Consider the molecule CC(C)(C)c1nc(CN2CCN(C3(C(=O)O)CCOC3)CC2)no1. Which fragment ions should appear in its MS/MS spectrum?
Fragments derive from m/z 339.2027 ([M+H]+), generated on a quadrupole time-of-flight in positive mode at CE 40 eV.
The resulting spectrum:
83.0600 <4.5>  97.0760 <5.8>  98.0841 <100.0>  167.1178 <3.7>  213.1242 <19.0>
Ion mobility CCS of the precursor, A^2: 185.7
